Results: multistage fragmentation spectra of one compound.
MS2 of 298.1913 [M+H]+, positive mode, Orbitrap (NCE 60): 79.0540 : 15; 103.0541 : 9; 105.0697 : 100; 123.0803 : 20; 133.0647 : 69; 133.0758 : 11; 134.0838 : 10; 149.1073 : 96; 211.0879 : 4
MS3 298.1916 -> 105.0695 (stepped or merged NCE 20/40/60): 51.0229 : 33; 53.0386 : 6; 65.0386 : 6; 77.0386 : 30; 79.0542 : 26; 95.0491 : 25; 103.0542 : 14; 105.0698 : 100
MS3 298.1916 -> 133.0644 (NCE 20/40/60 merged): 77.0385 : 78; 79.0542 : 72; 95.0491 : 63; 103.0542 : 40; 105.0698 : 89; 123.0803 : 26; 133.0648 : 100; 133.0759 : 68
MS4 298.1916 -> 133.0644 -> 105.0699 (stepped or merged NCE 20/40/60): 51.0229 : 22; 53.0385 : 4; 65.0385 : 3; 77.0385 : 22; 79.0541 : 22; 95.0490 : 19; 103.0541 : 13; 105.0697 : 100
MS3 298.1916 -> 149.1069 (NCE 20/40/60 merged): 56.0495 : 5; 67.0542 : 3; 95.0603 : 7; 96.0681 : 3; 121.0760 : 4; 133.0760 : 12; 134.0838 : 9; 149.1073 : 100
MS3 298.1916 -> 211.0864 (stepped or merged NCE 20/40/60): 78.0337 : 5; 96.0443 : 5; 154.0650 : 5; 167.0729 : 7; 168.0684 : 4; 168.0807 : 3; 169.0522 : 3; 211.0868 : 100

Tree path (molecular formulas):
C18H24N3O+ -(C10H15N3O)-> C8H9+
C18H24N3O+ -(C9H15N3)-> C9H9O+ -(CO)-> C8H9+
C18H24N3O+ -(C9H11NO)-> C9H13N2+
Elemental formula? C18H23N3O. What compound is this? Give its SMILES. Cc1ccc(C)c(C(=O)NCC2CCCn3cc(C)nc32)c1.
